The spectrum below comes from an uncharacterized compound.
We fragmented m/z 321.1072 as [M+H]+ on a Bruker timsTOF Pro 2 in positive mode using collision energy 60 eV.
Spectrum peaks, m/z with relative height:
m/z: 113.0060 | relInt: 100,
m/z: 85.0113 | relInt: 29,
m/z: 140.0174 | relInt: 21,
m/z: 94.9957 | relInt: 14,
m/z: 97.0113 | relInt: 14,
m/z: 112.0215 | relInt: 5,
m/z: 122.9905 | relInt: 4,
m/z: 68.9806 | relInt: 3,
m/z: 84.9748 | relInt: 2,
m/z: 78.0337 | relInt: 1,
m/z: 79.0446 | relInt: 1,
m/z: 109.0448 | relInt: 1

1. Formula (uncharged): C16H17FN2O2S
2. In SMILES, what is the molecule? NC(=O)c1csc(CN2CCOC(c3cccc(F)c3)C2)c1
3. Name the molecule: 5-{[2-(3-fluorophenyl)morpholin-4-yl]methyl}thiophene-3-carboxamide
